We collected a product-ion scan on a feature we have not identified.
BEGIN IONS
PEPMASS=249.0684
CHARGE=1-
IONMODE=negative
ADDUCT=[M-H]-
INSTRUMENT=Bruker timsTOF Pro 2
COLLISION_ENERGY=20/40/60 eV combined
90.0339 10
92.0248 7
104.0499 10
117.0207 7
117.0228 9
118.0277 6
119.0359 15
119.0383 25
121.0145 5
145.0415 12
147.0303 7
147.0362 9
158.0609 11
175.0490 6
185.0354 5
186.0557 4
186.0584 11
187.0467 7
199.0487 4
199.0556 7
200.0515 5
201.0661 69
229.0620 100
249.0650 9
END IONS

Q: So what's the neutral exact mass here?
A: 250.0754
Q: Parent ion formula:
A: C12H10FN2O3-
Q: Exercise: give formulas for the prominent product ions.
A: 201.0661 C11H9N2O2-; 158.0609 C10H8NO-; 119.0359 C7H5NO-; 104.0499 C7H6N-; 90.0339 C6H4N-
Q: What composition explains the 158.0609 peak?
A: C10H8NO-
Q: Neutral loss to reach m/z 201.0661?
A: CHFO
Q: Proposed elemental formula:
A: C12H11FN2O3
Q: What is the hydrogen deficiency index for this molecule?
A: 8
Q: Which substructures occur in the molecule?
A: amide, lactam, benzene ring
Q: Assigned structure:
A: c1cc2c(cc1C(=O)NC1CC1F)NC(=O)CO2
